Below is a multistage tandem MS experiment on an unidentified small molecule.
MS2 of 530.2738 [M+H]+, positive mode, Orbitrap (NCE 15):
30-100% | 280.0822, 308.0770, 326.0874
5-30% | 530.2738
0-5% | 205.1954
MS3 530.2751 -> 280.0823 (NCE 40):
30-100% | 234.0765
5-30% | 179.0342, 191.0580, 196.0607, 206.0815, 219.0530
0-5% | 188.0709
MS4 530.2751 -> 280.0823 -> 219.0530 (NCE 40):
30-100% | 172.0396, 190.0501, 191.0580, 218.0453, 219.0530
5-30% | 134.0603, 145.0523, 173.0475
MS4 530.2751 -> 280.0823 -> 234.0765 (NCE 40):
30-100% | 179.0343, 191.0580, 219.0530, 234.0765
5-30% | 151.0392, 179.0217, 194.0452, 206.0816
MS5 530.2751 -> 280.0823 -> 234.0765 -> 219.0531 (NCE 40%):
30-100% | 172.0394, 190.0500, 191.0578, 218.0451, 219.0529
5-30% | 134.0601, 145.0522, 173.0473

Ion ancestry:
C29H40NO8+ -(C16H26O2)-> C13H14NO6+ -(C2H5O2)-> C11H9NO4+
C29H40NO8+ -(C16H26O2)-> C13H14NO6+ -(CH2O2)-> C12H12NO4+ -(CH3)-> C11H9NO4+
Suggest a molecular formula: C29H39NO8
Structural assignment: COc1cc2c(c(O)c1OCC=C(C)CCC=C(C)CCC=C(C)C)CN(C(CCC(=O)O)C(=O)O)C2=O
